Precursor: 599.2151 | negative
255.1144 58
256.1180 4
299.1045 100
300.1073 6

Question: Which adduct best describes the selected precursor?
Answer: [2M-H]-
Question: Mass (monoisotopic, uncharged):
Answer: 300.1110
Question: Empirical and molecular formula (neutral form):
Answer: C16H16N2O4
Question: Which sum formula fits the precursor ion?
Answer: C32H31N4O8-
Question: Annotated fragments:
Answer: 299.1045 C16H15N2O4-, 255.1144 C15H15N2O2-
Question: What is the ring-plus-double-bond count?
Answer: 10
Question: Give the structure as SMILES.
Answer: O=c1cc(C(=O)Nc2ccc(C(C)(C)C(=O)O)cc2)cc[nH]1
Question: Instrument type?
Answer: Bruker timsTOF Pro 2
Question: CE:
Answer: 20 eV
Question: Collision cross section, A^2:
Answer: 231.1
